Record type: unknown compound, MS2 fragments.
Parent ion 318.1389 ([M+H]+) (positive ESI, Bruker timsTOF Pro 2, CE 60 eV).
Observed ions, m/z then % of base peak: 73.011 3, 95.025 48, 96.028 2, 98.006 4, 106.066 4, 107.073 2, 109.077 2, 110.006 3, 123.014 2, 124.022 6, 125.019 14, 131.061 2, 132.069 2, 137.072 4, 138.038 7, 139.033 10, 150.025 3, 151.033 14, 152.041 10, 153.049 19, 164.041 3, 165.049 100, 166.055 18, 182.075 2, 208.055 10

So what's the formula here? C15H19N5OS
Structure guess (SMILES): Cc1cn2c(CNC(=O)c3ccn(C(C)C)n3)c(C)nc2s1
